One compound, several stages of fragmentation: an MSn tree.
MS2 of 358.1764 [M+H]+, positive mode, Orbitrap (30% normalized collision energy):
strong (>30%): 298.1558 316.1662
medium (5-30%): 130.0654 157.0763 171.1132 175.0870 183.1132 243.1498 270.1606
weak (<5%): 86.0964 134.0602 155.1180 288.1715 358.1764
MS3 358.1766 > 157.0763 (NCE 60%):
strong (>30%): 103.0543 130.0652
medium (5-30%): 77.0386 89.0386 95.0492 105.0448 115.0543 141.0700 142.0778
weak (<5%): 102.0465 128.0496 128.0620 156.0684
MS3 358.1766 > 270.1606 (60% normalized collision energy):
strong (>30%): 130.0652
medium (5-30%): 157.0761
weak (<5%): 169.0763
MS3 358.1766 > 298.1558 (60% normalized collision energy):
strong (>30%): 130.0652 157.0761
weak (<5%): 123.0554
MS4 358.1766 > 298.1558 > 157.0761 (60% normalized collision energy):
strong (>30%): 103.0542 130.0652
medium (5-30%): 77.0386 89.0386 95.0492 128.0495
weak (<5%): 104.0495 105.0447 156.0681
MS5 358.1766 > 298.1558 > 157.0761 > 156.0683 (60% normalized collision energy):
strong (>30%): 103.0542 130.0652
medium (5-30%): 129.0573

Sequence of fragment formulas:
C19H24N3O4+ -(C9H15NO4)-> C10H9N2+
C19H24N3O4+ -(C3H4O3)-> C16H20N3O+
C19H24N3O4+ -(C2H4O2)-> C17H20N3O2+ -(C7H11NO2)-> C10H9N2+ -(H)-> C10H8N2+
{"formula": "C19H23N3O4", "name": "Protubonine A", "smiles": "CC(C)CC1NC(=O)C2CC3(O)c4ccccc4N(C(C)=O)C3N2C1=O"}
